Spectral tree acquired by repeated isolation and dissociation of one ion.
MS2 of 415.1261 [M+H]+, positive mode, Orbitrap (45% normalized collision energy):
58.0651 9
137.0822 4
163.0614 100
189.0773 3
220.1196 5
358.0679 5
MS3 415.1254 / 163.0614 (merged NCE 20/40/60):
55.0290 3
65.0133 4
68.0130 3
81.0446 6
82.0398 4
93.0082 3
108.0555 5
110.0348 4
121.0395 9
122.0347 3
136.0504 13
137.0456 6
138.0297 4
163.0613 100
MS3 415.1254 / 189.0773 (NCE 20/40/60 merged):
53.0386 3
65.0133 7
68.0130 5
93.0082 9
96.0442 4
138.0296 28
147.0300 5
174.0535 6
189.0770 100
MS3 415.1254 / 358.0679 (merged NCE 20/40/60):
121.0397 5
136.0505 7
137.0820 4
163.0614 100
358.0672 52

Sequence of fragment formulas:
C17H19ClF3N6O+, minus C10H12ClF3N2 gives C7H7N4O+
C17H19ClF3N6O+, minus C8H10ClF3N2 gives C9H9N4O+
C17H19ClF3N6O+, minus C3H7N gives C14H12ClF3N5O+
Formula: C17H18ClF3N6O
Smiles: CN1CCN(c2ncc(NC(=O)Nc3ccc(Cl)c(C(F)(F)F)c3)cn2)CC1
